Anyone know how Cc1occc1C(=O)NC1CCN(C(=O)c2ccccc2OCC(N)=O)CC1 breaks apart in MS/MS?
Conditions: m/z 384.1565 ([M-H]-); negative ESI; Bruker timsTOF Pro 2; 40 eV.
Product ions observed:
81.035	11
117.044	4
123.032	3
124.040	47
125.024	3
133.029	9
135.054	5
136.040	4
136.076	3
178.088	11
202.087	23
207.115	50
219.112	4
326.152	31
327.137	100
328.144	3
CCS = 192.2
